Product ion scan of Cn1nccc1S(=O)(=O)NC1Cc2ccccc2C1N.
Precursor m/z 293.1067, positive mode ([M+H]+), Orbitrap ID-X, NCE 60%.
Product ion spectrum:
Product m/z    abundance [%]
=============================
54.034         14
55.018         8
81.044         3
83.060         4
97.039         18
103.054        100
130.065        54
145.006        7
